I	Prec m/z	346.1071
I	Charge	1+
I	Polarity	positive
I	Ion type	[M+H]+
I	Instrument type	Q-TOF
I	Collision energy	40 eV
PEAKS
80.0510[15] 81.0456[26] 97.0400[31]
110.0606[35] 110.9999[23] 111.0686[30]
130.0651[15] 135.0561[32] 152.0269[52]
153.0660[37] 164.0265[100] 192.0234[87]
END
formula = C16H16ClN5O2
name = 1-(2-chlorophenyl)-N-[(2-ethyl-1,3-oxazol-5-yl)methyl]-5-methyl-1H-1,2,3-triazole-4-carboxamide
smiles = n1nc(C(=O)NCc2cnc(CC)o2)c(C)n1-c1ccccc1Cl
